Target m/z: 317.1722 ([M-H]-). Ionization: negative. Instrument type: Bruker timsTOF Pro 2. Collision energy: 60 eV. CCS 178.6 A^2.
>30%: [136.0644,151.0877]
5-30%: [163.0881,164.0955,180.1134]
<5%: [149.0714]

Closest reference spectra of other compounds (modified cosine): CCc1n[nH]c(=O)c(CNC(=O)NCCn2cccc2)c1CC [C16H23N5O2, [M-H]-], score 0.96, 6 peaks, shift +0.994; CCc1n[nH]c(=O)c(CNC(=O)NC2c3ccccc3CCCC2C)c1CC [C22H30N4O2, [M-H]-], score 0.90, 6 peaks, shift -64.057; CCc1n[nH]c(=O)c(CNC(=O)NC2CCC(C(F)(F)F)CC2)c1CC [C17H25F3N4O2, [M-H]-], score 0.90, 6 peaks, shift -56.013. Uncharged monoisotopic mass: 318.1804. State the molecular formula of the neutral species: C15H22N6O2. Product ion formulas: 180.1134 C9H14N3O-, 163.0881 C9H11N2O-, 151.0877 C8H11N2O-, 149.0714 C8H9N2O-. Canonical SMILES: CCc1n[nH]c(=O)c(CNC(=O)NCc2ccnn2C)c1CC.
